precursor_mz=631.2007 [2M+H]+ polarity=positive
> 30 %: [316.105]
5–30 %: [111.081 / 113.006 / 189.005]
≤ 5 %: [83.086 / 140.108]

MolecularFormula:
C14H21NO3S2
Structure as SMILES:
CCCC1CC1C(=O)NCc1ccc(S(=O)(=O)CC)s1
Proposed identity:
(1R,2R)-N-{[5-(ethanesulfonyl)thiophen-2-yl]methyl}-2-propylcyclopropane-1-carboxamide
Which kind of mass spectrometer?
Bruker timsTOF Pro 2
CE:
stepped 20/40/60 eV
CCS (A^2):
234.0
